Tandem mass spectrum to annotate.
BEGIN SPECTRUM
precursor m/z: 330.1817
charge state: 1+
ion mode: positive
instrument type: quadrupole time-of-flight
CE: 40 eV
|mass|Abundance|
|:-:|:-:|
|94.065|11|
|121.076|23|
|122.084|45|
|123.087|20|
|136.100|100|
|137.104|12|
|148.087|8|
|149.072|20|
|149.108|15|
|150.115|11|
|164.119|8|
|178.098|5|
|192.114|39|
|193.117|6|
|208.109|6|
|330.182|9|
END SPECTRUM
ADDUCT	[M+H]+
PRECURSOR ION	C18H24N3O3+
FORMULA	C18H23N3O3
GROUPS	amide, aniline nitrogen, pyridine, morpholine, furan
SMILES	CCc1ccc(C2COCCN2C(=O)c2ccnc(N(C)C)c2)o1
